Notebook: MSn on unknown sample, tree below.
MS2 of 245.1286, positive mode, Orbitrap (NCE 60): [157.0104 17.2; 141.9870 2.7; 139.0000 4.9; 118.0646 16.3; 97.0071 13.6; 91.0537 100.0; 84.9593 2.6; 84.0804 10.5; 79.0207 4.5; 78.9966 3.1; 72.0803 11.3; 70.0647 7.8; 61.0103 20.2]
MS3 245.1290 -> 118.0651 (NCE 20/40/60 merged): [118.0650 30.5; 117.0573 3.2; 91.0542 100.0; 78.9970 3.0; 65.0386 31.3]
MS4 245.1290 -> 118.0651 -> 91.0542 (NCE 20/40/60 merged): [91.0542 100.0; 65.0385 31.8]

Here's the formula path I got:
C14H17N2O2+ -(C6H9NO2)-> C8H8N+ -(CHN)-> C7H7+
1. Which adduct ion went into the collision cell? [M+H-H2O]+
2. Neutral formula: C14H18N2O3
3. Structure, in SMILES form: N1(C(=O)CNC(=O)C(O)c2ccccc2)CCCC1
